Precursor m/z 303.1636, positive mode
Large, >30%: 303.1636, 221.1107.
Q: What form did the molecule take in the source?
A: [M+H]+
Q: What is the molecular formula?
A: C16H22N4S
Q: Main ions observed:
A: 221.1107 C12H17N2S+
Q: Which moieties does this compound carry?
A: tertiary amine, piperidine, pyrrolidine, pyrazole, thiazole
Q: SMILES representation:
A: Cc1cnn(C2CC3CCC(C2)N3Cc2csc(C)n2)c1
Q: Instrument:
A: Orbitrap ID-X
Q: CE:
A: 20% (normalized)
